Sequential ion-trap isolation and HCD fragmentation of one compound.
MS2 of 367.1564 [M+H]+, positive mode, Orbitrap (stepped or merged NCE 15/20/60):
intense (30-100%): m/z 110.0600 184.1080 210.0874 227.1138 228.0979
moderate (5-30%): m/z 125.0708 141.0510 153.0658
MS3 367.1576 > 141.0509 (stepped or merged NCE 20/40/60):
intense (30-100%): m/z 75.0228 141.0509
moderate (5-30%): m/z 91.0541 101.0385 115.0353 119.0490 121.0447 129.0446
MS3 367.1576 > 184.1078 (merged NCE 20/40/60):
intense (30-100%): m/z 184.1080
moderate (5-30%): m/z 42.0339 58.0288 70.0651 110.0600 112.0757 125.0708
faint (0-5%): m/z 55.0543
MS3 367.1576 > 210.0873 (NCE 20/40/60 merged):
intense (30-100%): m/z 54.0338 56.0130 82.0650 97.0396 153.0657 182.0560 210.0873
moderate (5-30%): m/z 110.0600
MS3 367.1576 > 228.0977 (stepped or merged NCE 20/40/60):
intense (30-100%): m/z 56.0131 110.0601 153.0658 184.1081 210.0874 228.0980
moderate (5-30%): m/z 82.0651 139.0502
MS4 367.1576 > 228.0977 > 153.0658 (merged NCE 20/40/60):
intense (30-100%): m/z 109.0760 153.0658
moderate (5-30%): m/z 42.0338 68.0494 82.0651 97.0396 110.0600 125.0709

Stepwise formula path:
C17H21F2N4O3+ -(C9H14N4O3)-> C8H7F2+
C17H21F2N4O3+ -(C9H7F2NO)-> C8H14N3O2+
C17H21F2N4O3+ -(C8H9F2N)-> C9H12N3O3+
FORMULA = C17H20F2N4O3
SMILES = CC(NC(=O)N1CCC2(CC1)NC(=O)N(C)C2=O)c1cccc(F)c1F
